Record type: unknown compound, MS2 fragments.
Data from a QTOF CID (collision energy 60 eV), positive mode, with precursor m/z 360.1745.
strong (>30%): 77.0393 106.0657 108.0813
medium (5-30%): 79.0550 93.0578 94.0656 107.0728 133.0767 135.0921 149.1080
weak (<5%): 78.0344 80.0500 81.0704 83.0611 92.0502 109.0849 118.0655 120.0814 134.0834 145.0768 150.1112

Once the [M+H]+ adduct is accounted for, M = 360.1745 - 1.0073 = 359.1672 Da.
Elemental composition C19H25N3O2S (+1.3 ppm, RDBE 9), picked from 65 formulas within 10 ppm.
Assign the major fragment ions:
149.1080 C9H13N2+, loss of C10H13NO2S
108.0813 C7H10N+, loss of C12H16N2O2S
106.0657 C7H8N+, loss of C12H18N2O2S
93.0578 C6H7N+, loss of C13H19N2O2S
77.0393 C6H5+, loss of C13H21N3O2S; phenyl
Cleavage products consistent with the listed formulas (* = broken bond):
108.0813 *Cc1cncc(C)c1
106.0657 *Cc1cncc(C)c1
93.0578 *c1cncc(C)c1
Spectrum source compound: Cc1cncc(CN2CCN(S(=O)(=O)c3cc(C)ccc3C)CC2)c1, C19H25N3O2S.
